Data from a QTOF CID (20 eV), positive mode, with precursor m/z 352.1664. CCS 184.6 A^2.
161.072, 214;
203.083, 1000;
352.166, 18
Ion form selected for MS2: [M+H]+
What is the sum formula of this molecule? C20H21N3O3
Label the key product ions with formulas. 203.083 C11H11N2O2+; 161.072 C9H9N2O+
Any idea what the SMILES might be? CC1COc2ccccc2N1C(=O)CCn1c(=O)n(C)c2ccccc21
